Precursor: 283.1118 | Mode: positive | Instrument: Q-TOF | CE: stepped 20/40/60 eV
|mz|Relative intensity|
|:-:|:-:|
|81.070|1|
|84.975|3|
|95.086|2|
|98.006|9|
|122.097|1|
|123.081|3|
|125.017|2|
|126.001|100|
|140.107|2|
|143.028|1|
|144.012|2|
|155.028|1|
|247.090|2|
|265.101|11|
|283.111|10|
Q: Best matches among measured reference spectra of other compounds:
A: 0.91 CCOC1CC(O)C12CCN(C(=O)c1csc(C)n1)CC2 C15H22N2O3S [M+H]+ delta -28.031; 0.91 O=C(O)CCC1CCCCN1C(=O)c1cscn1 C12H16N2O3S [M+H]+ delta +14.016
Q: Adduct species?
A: [M+H]+
Q: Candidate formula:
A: C13H18N2O3S
Q: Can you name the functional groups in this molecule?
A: carboxylic acid, amide, piperidine, thiazole
Q: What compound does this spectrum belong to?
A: 3-[1-(2-methyl-1,3-thiazole-4-carbonyl)piperidin-2-yl]propanoic acid
Q: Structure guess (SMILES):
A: Cc1nc(C(=O)N2CCCCC2CCC(=O)O)cs1
